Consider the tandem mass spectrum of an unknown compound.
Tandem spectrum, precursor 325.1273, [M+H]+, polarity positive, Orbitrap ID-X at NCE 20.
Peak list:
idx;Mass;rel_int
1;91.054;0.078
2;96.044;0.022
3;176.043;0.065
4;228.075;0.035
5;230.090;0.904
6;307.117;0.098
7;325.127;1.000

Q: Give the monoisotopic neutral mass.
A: 324.1198
Q: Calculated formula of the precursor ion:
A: C15H16F3N4O+
Q: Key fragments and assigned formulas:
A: 307.117 C15H14F3N4+, 230.090 C10H11F3N3+, 228.075 C10H9F3N3+, 176.043 C6H5F3N3+
Q: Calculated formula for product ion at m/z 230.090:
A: C10H11F3N3+
Q: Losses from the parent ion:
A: H2O (water) to 307.117
Q: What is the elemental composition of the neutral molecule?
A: C15H15F3N4O
Q: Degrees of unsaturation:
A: 9
Q: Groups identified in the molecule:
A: pyridine, pyrrolidine, pyrimidine, trifluoromethyl
Q: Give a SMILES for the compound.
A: FC(F)(F)c1ccnc(N2CCC(COc3ccccn3)C2)n1
